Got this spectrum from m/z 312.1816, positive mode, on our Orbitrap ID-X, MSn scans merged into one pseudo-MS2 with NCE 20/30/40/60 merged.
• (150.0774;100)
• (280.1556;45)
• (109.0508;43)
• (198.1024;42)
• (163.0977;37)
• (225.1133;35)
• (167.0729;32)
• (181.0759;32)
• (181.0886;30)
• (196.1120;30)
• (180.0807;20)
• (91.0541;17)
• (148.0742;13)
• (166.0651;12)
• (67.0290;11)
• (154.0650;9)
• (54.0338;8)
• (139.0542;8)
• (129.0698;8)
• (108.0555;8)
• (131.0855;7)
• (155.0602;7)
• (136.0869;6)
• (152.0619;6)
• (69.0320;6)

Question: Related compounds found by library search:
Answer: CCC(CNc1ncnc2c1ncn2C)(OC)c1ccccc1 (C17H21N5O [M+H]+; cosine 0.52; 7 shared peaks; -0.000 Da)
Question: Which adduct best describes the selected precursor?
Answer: [M+H]+
Question: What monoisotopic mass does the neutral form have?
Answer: 311.1746
Question: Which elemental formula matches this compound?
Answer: C17H21N5O
Question: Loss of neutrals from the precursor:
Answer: CH4O (methanol) to 280.1556
Question: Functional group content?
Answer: methoxy, benzene ring, pyrimidine
Question: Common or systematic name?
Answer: N-(2-Methoxy-2-phenylbutyl)-5-methyl-[1,2,4]triazolo[1,5-a]pyrimidin-7-amine
Question: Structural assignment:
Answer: CCC(CNc1cc(C)nc2ncnn12)(OC)c1ccccc1
